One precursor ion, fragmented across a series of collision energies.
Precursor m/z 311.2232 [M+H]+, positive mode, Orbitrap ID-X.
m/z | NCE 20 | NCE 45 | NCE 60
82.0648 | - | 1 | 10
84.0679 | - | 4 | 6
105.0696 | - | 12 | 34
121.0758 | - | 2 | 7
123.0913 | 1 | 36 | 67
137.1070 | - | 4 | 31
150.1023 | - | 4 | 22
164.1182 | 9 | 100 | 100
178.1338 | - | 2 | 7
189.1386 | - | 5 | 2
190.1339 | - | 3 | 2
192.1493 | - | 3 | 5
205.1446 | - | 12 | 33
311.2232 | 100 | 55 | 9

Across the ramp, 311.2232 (C19H27N4+) is the base peak at the low end and 164.1182 (C9H14N3+) at the high end.
Fragments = 205.1446 C11H17N4+, 164.1182 C9H14N3+, 150.1023 C8H12N3+, 123.0913 C7H11N2+, 105.0696 C8H9+, 82.0648 C5H8N+
Formula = C19H26N4
Smiles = Cc1nc(C)c(C)c(N2CCN(CCc3ccccc3)CC2)n1
